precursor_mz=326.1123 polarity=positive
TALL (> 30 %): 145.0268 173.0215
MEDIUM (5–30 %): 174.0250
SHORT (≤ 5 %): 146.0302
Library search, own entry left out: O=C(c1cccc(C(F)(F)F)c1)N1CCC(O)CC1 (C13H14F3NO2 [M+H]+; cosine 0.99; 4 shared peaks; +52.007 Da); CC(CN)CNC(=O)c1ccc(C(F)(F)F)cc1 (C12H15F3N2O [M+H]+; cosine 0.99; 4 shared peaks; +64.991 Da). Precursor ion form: [M+H]+. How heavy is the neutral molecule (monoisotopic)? 325.1038. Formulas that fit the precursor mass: C13H19F3NO3P (-1.4 ppm), C15H14F3N3O2 (+3.7 ppm), C11H21Cl2N5O2 (-6.8 ppm), C8H11F4N9O (+8.5 ppm), C10H17F2N5O3S (+9.2 ppm); 57 CHNOPSFCl formulas within 10 ppm. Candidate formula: C15H14F3N3O2. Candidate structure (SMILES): n1c(C)noc1C1CCN(C(=O)c2ccccc2C(F)(F)F)C1. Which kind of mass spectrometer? Bruker timsTOF Pro 2. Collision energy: 40 eV.
